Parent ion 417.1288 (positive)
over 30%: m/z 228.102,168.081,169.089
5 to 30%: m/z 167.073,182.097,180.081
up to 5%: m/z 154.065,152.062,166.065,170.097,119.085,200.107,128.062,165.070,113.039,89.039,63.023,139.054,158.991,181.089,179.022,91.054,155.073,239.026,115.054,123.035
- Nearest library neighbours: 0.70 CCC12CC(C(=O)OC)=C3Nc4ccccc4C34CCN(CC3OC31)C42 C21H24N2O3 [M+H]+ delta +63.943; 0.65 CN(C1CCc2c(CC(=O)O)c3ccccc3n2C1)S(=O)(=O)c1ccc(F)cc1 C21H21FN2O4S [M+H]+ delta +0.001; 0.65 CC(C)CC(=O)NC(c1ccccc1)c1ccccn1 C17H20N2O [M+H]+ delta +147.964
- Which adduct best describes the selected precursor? [M+H]+
- Formula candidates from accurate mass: C13H25F4O8P (-1.9 ppm), C11H22F2N8O3S2 (-2.2 ppm), C21H21FN2O4S (+2.2 ppm), C21H16N6O4 (-4.3 ppm); 110 CHNOPSFCl formulas within 5 ppm
- Top-ranked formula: C21H21FN2O4S
- Determine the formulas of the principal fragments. 228.102 C14H14NO2+, 182.097 C13H12N+, 180.081 C13H10N+, 168.081 C12H10N+, 154.065 C11H8N+
- What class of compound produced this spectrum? Organoheterocyclic compounds > Indoles and derivatives > Carbazoles
- Any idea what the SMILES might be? CN(C1CCc2c(c3ccccc3n2CC(=O)O)C1)S(=O)(=O)c1ccc(F)cc1
- Instrument: Orbitrap ID-X, MSn scans merged into one pseudo-MS2
- Collision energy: NCE 20/30/40/60 merged
